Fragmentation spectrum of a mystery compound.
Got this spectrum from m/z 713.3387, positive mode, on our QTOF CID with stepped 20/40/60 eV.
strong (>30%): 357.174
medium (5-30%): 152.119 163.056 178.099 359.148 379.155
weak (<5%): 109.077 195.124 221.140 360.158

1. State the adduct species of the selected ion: [2M+H]+
2. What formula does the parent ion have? C38H43F2N8O4+
3. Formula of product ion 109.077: C6H9N2+
4. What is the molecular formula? C19H21FN4O2
5. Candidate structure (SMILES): O=C(NC(C)c1cc2cc(F)ccc2o1)N1CCCc2c(cnn2C)C1
